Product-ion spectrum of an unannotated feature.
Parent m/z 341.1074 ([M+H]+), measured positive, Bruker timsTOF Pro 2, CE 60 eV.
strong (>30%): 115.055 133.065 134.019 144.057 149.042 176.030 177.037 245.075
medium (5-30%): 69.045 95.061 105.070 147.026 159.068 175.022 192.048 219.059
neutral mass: 340.0994
precursor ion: C17H17N4O2S+
fragments: 245.075 C13H13N2OS+, 219.059 C11H11N2OS+, 105.070 C8H9+, 95.061 C5H7N2+, 69.045 C3H5N2+
formula: C17H16N4O2S
rdbe: 12
groups: amide, benzene ring, imidazole, thiazole
smiles: CC(C(=O)Nc1nc(-c2ccc3c(c2)CCO3)cs1)n1ccnc1
